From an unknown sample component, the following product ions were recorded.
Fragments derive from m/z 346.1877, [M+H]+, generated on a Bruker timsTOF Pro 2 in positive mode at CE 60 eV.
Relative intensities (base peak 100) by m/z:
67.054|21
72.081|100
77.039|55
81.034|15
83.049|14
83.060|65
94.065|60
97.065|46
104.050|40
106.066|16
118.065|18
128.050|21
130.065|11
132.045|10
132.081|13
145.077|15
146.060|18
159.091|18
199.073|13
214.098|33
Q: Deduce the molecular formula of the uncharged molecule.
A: C17H23N5O3
Q: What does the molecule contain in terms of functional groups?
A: amide; urea; benzene ring; pyrazole
Q: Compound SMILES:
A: Cc1c(NC(=O)C(NC(N)=O)C(C)C)c(=O)n(-c2ccccc2)n1C
Q: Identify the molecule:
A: (2S)-2-(carbamoylamino)-N-(1,5-dimethyl-3-oxo-2-phenyl-2,3-dihydro-1H-pyrazol-4-yl)-3-methylbutanamide
